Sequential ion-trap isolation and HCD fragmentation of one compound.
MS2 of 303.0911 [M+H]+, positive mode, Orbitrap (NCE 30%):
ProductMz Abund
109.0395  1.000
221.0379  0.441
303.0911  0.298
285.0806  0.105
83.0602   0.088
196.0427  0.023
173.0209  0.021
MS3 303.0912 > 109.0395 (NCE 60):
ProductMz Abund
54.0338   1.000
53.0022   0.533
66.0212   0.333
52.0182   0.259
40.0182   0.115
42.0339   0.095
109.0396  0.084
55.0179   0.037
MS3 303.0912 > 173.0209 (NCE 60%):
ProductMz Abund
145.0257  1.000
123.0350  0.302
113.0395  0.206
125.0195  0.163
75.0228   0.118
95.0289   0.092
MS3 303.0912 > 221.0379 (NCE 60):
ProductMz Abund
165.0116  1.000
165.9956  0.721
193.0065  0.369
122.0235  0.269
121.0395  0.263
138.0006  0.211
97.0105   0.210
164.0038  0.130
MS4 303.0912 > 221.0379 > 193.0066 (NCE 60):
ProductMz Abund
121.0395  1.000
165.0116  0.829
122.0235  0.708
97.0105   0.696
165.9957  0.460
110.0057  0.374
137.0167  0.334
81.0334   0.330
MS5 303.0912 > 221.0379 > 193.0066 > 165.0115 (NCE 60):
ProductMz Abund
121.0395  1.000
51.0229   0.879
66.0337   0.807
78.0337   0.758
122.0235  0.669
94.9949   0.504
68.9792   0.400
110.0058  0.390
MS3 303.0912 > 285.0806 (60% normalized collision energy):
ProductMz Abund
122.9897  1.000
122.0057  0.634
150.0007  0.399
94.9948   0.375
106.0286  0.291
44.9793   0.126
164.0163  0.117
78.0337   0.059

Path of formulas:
C14H15N4O2S+ -(C9H10N2OS)-> C5H5N2O+
C14H15N4O2S+ -(C4H6N2)-> C10H9N2O2S+ -(C2H4)-> C8H5N2O2S+ -(CO)-> C7H5N2OS+
C14H15N4O2S+ -(H2O)-> C14H13N4OS+
What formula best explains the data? C14H14N4O2S. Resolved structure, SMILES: CCOc1ccc2nc(NC(=O)c3ccnn3C)sc2c1.
